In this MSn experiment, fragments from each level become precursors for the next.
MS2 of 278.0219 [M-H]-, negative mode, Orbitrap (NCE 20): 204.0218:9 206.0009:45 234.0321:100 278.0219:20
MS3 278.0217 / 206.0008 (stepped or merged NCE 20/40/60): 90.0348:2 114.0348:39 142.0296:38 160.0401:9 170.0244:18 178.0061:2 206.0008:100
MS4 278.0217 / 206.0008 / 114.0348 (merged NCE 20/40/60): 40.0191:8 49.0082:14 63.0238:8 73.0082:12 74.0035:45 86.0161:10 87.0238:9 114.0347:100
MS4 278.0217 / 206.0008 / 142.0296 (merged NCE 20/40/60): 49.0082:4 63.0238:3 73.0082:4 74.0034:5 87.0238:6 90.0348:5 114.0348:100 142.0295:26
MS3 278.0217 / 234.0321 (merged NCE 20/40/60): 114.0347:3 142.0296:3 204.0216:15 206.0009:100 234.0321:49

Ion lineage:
C13H9ClNO4-, minus C3H4O2 gives C10H5ClNO2-
C13H9ClNO4-, minus CO2 gives C12H9ClNO2-
Formula: C13H10ClNO4
Smiles: C1COc2c(Cl)cc(-c3c[nH]cc3C(=O)O)cc2O1
